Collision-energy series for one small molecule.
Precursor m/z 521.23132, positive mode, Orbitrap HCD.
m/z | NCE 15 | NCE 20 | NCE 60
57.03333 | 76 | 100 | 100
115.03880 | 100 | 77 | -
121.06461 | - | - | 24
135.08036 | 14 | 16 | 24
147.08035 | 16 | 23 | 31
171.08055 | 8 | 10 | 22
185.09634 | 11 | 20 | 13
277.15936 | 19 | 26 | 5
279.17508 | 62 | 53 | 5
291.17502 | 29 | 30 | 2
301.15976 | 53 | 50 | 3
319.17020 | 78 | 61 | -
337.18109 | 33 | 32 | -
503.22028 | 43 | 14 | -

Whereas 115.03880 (C5H7O3+) is the most intense fragment under gentle conditions, 57.03333 (C3H5O+) prevails under harsh ones.
Adduct	[M+H]+
Fragments	503.22028 C28H36ClO6+; 337.18109 C22H25O3+; 185.09634 C13H13O+; 171.08055 C12H11O+; 147.08035 C10H11O+; 135.08036 C9H11O+; 121.06461 C8H9O+; 115.03880 C5H7O3+
Formula	C28H37ClO7
Class	Pregnane steroids
Name	Beclomethasone dipropionate
Smiles	CCC(=O)OCC(=O)C1(OC(=O)CC)C(C)CC2C3CCC4=CC(=O)C=CC4(C)C3(Cl)C(O)CC21C
